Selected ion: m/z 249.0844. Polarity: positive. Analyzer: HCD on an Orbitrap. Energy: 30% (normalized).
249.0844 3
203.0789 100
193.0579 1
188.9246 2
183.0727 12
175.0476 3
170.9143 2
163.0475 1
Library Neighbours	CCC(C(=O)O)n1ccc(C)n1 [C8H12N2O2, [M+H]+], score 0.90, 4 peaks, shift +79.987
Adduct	[M+H]+
Formula	C10H11F3N2O2
Smiles	FC(F)(F)c1cc(C2CC2)n(C(C)C(=O)O)n1
